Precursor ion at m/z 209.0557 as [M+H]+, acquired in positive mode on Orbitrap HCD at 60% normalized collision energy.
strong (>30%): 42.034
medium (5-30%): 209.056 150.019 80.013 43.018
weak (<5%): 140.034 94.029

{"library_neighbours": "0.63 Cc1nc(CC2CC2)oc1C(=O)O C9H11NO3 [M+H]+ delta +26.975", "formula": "C9H8N2O4", "smiles": "Cc1oc2ncn(C)c(=O)c2c1C(=O)O"}
